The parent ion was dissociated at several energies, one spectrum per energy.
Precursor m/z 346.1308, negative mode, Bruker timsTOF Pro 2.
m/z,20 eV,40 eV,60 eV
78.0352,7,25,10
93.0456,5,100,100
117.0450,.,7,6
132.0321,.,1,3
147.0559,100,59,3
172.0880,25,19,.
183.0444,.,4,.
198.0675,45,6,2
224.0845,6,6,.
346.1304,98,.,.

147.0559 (C8H7N2O-) rules the low-energy spectrum, and 93.0456 (C5H5N2-) rules the high-energy one.
ADDUCT: [M-H]-
FRAGMENTS: 198.0675 C11H8N3O-, 172.0880 C10H10N3-, 147.0559 C8H7N2O-, 93.0456 C5H5N2-, 78.0352 C5H4N-
FORMULA: C19H17N5O2
SMILES: CCc1c(C(=O)Nc2ccc3nc(C)oc3c2)cnn1-c1ccccn1
